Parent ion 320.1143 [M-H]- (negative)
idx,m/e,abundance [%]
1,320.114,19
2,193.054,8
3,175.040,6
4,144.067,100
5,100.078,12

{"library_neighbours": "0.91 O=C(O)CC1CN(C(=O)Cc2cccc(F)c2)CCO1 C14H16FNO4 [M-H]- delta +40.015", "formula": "C16H19NO6", "precursor_ion": "C16H18NO6-", "smiles": "O=C(O)CC1CN(C(=O)Cc2ccc3c(c2)OCCO3)CCO1", "name": "2-{4-[2-(2,3-dihydro-1,4-benzodioxin-6-yl)acetyl]morpholin-2-yl}acetic acid", "instrument": "Bruker timsTOF Pro 2", "collision_energy": "20 eV", "ccs": "182.2"}
